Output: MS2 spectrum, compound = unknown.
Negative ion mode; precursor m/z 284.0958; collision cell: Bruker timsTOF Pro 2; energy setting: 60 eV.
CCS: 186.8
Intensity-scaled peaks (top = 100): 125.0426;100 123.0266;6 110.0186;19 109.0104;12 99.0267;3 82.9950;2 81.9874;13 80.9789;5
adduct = [M-H]-
formula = C13H19NO4S
smiles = COCCC(NC(=O)c1ccc(C(C)C)s1)C(=O)O
